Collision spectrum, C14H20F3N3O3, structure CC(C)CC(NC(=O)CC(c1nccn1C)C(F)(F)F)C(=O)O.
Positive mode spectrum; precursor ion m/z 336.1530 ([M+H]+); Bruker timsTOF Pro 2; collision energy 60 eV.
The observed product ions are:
m/z & I & Ion \\
96.025 & 5 &  \\
106.053 & 3 & C6H6N2+ \\
107.061 & 20 &  \\
113.052 & 14 &  \\
122.022 & 8 & C4H3F3N+ \\
137.052 & 35 &  \\
157.058 & 37 &  \\
163.049 & 100 & C6H6F3N2+ \\
177.064 & 12 & C7H8F3N2+ \\
205.059 & 23 & C8H8F3N2O+ \\
Ion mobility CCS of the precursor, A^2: 174.1
